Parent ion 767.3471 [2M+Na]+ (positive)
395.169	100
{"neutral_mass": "372.1798", "formula": "C19H24N4O4", "precursor_ion": "C38H48N8NaO8+", "instrument": "Bruker timsTOF Pro 2", "collision_energy": "60 eV", "ccs": "290.7"}
